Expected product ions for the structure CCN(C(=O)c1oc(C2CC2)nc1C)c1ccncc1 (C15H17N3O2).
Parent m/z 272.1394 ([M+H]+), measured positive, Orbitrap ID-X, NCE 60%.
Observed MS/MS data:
productMz: 42.034, rel_int: 16, id: C2H4N+
productMz: 53.038, rel_int: 50
productMz: 67.054, rel_int: 9
productMz: 94.065, rel_int: 100, id: C6H8N+
productMz: 96.044, rel_int: 3, id: C5H6NO+
productMz: 122.060, rel_int: 69, id: C7H8NO+
productMz: 149.070, rel_int: 6, id: C8H9N2O+
